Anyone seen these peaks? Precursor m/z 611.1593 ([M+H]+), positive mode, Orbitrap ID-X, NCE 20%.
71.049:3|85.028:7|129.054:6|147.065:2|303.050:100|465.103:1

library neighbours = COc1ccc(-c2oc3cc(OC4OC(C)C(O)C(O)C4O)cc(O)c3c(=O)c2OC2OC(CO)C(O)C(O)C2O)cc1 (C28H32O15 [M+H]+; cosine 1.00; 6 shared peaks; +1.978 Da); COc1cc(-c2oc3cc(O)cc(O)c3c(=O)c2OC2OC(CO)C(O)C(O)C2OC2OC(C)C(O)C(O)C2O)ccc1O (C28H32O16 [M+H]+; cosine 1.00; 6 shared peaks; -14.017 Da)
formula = C27H30O16
fragments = 303.050 C15H11O7+, 129.054 C6H9O3+, 85.028 C4H5O2+
class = Flavonoids / Flavonoid glycosides
np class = Shikimates and Phenylpropanoids > Flavonoids > Flavonols
smiles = C1(O)C(Oc2c(-c3ccc(O)c(O)c3)oc3cc(O)cc(O)c3c2=O)OC(COC2OC(C)C(O)C(O)C2O)C(O)C1O
